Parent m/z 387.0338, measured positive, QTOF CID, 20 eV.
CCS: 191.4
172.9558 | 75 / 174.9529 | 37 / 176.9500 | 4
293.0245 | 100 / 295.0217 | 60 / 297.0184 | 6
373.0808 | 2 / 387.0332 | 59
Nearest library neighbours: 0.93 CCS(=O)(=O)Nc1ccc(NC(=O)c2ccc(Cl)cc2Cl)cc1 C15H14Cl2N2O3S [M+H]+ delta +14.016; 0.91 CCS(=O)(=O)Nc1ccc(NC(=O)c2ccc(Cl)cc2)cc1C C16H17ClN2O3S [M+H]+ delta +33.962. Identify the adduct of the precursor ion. [M+H]+. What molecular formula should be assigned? C16H16Cl2N2O3S. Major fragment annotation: 293.0245 C14H11Cl2N2O+; 172.9558 C7H3Cl2O+. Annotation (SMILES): CCS(=O)(=O)Nc1ccc(NC(=O)c2c(Cl)cccc2Cl)cc1C. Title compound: 2,6-dichloro-N-(4-ethanesulfonamido-3-methylphenyl)benzamide.
